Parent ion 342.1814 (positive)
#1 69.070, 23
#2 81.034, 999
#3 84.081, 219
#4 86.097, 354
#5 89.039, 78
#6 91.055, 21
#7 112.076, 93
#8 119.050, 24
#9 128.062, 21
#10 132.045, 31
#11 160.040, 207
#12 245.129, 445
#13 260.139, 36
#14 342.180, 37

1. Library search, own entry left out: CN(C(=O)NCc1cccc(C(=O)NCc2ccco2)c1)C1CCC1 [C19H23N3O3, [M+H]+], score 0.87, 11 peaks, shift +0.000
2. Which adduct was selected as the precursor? [M+H]+
3. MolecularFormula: C19H23N3O3
4. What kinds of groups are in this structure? amide, urea, benzene ring, pyrrolidine, furan
5. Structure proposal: CC1CCN(C(=O)NCc2cccc(C(=O)NCc3ccco3)c2)C1
6. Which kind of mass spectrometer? Bruker timsTOF Pro 2
7. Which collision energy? stepped 20/40/60 eV
8. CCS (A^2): 191.4
